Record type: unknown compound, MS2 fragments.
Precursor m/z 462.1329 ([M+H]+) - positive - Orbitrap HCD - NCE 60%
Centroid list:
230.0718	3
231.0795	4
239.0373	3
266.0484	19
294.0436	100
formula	C24H20ClN5O3
smiles	COc1ccc(CNC(=O)c2cc(-c3cncc(Cl)c3)cnc2-c2ccccn2)nc1OC
